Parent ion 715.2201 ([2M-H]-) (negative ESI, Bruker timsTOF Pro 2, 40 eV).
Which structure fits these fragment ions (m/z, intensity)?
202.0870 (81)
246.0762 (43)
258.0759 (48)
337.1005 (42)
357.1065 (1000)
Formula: C16H17F3N2O4
Precursor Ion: C32H33F6N4O8-
Fragments: 357.1065 C16H16F3N2O4-, 337.1005 C16H15F2N2O4-, 202.0870 C12H12NO2-
Rdbe: 8
Name: 3-(2-{[5-oxo-1-(2,2,2-trifluoroethyl)pyrrolidin-3-yl]formamido}ethyl)benzoic acid
Smiles: O=C(O)c1cccc(CCNC(=O)C2CC(=O)N(CC(F)(F)F)C2)c1
